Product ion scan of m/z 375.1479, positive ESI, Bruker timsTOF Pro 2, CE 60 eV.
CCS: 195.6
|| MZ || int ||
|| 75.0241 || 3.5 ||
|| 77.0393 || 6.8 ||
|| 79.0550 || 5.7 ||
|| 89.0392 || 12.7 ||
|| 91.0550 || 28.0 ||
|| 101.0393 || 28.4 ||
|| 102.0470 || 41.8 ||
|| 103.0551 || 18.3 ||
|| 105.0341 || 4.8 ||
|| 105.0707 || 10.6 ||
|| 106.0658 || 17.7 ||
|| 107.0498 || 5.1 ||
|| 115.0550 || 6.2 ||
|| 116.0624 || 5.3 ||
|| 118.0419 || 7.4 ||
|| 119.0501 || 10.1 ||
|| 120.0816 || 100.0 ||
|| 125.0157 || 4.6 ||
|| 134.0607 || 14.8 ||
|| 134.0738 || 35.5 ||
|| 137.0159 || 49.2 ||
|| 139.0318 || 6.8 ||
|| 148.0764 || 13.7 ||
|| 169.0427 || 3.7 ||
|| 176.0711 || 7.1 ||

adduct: [M+H]+
candidate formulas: C10H26N6O5S2 (0.0 ppm), C20H23ClN2O3 (+2.4 ppm), C11H19FN10O2S (+2.4 ppm), C18H20ClFN6 (-4.2 ppm), C16H24F5O2P (-7.4 ppm); 106 CHNOPSFCl formulas within 10 ppm
formula: C20H23ClN2O3
diagnostic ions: 91.0550 = benzyl/tropylium
smiles: COCC(c1ccc(Cl)cc1)N(C)C(=O)c1ccc(CNC(C)=O)cc1
